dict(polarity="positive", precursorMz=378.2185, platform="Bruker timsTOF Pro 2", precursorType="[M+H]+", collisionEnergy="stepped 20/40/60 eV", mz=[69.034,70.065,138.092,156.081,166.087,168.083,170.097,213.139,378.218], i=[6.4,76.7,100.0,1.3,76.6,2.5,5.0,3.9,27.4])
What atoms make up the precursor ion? C23H28N3O2+. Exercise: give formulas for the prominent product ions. 213.139 C14H17N2+, 170.097 C12H12N+, 166.087 C9H12NO2+, 138.092 C8H12NO+, 70.065 C4H8N+, 69.034 C4H5O+. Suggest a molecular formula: C23H27N3O2. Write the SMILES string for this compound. O=C(C1CCCN1C(=O)C1CC1)N1CCC(c2cccc3cnccc23)CC1.
